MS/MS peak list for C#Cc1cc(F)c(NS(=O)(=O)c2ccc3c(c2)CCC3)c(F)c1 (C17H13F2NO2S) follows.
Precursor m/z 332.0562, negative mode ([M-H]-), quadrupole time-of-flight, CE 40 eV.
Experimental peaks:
111.0113 27 C8HN-; 131.0177 50; 131.0507 3; 133.0660 11; 151.0239 92; 152.0320 71 C8H4F2N-; 181.0330 7 C9H9O2S-; 195.9872 10 C8H3FNO2S-; 228.0820 2; 245.0646 5; 246.0716 24; 248.0879 55; 264.0823 9; 268.0944 10; 312.0502 5 C17H11FNO2S-; 332.0559 100 C17H12F2NO2S-
